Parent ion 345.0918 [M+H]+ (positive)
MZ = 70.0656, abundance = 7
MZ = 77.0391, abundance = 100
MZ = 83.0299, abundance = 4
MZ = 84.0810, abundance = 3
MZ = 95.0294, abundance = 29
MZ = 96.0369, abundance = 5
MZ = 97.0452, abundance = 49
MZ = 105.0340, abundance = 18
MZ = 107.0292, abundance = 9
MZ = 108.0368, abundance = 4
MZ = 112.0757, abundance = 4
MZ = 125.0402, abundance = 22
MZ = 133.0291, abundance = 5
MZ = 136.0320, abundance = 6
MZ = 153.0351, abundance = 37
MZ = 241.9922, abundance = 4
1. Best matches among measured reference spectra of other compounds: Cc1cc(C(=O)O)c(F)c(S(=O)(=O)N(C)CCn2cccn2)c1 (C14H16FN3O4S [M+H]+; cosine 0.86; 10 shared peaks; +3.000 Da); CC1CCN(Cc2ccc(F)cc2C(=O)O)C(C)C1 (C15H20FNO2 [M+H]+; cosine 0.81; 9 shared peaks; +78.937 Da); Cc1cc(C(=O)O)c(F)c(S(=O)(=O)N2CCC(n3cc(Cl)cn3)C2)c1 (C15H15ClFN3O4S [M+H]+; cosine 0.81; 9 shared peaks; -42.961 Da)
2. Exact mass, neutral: 344.0842
3. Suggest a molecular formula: C14H17FN2O5S
4. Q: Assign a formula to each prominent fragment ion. 153.0351 C8H6FO2+; 125.0402 C7H6FO+; 97.0452 C6H6F+; 95.0294 C6H4F+; 77.0391 C6H5+
5. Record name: 5-({[1-(carbamoylmethyl)cyclopropyl]methyl}sulfamoyl)-2-fluoro-3-methylbenzoic acid
6. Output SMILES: Cc1cc(S(=O)(=O)NCC2(CC(N)=O)CC2)cc(C(=O)O)c1F
7. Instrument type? Bruker timsTOF Pro 2
8. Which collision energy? 60 eV
9. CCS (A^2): 180.1
